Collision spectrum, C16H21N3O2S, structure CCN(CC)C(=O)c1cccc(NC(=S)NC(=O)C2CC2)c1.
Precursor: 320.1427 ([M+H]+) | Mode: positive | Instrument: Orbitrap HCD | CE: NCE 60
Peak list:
44.0130 24 CH2NO+
69.0333 37 C4H5O+
72.0442 51 C3H6NO+
134.0057 65 C7H4NS+
152.0162 102
162.0006 999 C8H4NOS+
164.0163 22 C8H6NOS+
235.0900 77 C12H15N2OS+
